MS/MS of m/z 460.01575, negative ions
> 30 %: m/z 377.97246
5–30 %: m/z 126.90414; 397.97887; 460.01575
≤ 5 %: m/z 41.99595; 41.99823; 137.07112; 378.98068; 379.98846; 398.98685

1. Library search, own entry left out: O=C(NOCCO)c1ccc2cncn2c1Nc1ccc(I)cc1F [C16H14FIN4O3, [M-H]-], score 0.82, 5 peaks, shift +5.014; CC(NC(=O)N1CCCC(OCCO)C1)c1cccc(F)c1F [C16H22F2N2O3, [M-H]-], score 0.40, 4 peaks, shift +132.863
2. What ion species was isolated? [M-H]-
3. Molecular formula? C16H17FIN3O4
4. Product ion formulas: 397.97887 C14H10FIN3O2-
5. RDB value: 9
6. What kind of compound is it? Pyridinecarboxylic acids and derivatives
7. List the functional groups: amide, alcohol, aniline nitrogen, benzene ring, pyridine, aryl fluoride
8. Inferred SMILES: Cc1cc(C(=O)NOCCO)c(Nc2ccc(I)cc2F)n(C)c1=O
9. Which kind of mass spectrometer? Orbitrap ID-X
10. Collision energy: NCE 20
